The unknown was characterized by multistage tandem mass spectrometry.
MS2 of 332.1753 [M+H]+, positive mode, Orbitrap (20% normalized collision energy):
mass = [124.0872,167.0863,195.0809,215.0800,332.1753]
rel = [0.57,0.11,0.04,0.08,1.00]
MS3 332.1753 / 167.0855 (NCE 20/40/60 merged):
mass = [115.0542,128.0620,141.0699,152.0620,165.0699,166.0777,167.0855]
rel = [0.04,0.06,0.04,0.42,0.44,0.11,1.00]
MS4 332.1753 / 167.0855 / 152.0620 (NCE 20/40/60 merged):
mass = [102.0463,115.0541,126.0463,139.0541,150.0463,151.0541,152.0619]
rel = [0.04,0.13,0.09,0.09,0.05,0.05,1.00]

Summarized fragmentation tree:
C21H22N3O+, minus C8H11N3O gives C13H11+, minus CH3 gives C12H8+
1. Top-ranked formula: C21H21N3O
2. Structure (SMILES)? Cc1cc(C)nc(NC(=O)CC(c2ccccc2)c2ccccc2)n1
